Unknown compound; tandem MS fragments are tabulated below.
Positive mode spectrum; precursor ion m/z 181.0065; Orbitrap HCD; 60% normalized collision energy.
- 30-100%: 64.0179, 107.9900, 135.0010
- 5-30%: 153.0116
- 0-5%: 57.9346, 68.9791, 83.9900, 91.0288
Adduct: [M+H]+
Neutral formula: C7H4N2O2S
Structural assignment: O=C(O)c1ncnc2sccc12
